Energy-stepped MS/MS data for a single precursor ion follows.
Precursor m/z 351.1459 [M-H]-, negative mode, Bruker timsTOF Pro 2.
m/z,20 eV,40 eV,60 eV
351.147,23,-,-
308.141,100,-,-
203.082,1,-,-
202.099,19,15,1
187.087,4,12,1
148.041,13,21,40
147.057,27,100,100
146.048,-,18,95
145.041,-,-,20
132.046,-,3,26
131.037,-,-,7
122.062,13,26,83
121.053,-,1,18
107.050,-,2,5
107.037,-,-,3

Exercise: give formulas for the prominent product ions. 202.099 C11H12N3O-; 187.087 C11H11N2O-; 147.057 C8H7N2O-; 146.048 C8H6N2O-; 145.041 C8H5N2O-; 132.046 C8H6NO-
Suggest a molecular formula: C19H20N4O3
Suggested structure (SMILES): c1(C)ccc2oc(NCC(O)CNc3nc4cc(C)ccc4o3)nc2c1
